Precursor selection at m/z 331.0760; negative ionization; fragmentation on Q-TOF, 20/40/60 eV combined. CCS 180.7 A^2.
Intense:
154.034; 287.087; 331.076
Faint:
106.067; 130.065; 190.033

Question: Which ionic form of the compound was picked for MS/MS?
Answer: [M-H]-
Question: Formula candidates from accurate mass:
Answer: C16H16N2O4S (+0.6 ppm), C13H15ClF2N4O2 (-5.7 ppm), C16H19ClF2OS (+5.9 ppm), C13H18Cl2N4O2 (+7.8 ppm), C12H18ClN4O3P (+8.3 ppm); 87 CHNOPSFCl formulas within 10 ppm
Question: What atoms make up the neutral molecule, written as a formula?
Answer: C16H16N2O4S
Question: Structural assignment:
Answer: C1CCC(c2nc(C(=O)Nc3ccc(C)cc3C(=O)O)cs2)O1
